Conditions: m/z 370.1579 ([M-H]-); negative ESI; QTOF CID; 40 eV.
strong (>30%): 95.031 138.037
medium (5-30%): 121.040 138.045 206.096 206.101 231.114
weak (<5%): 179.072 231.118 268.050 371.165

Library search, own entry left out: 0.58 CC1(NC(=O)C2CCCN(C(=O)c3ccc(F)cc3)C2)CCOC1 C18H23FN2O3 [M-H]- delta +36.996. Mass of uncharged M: 371.1645. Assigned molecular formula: C20H22FN3O3. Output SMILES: N(Cc1ccc(OC)nc1)C(=O)C1CCN(C(=O)c2ccc(F)cc2)CC1. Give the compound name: 1-(4-fluorobenzoyl)-N-[(6-methoxypyridin-3-yl)methyl]piperidine-4-carboxamide.
